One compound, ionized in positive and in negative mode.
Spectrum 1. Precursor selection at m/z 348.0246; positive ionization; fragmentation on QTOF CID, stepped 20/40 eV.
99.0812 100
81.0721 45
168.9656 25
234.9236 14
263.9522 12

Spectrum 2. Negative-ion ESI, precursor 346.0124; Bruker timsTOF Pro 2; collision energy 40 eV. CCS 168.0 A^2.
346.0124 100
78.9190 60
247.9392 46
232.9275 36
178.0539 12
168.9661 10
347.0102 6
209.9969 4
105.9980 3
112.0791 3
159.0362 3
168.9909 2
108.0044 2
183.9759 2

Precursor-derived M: 347.0173 from 348.0246 as [M+H]+; 347.0197 from 346.0124 as [M-H]-.
FORMULA: C13H18BrNO3S
FRAGMENTS: from the [M-H]- precursor, 247.9392 C7H7BrNO2S-, 232.9275 C7H6BrO2S-, 178.0539 C6H12NO3S-, 168.9661 C7H6Br-, 78.9190 Br-
SMILES: Cc1cc(Br)ccc1S(=O)(=O)NC(C)C1CCOC1
